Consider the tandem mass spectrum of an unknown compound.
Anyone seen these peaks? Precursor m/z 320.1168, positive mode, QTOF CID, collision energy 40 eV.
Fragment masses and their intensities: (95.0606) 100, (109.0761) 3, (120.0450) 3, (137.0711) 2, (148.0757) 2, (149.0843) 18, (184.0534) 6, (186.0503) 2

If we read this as [M+H]+, the neutral should be 320.1168 - 1.0073 = 319.1095 Da.
Formula: C16H18ClN3O2, +2.4 ppm, RDBE 9 (one of 54 candidates at 10 ppm).
Consistent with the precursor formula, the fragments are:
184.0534 C9H11ClNO+, loss of C7H8N2O
109.0761 C6H9N2+, loss of C10H10ClNO2
95.0606 C5H7N2+, loss of C11H12ClNO2
Annotation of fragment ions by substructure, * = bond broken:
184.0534 *N1CC(C)Oc2ccc(Cl)cc21
109.0761 *CCc1cnn(C)c1
95.0606 *Cc1cnn(C)c1
Our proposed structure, CC1CN(C(=O)CCc2cnn(C)c2)c2cc(Cl)ccc2O1, matches the formula C16H18ClN3O2.
Alternative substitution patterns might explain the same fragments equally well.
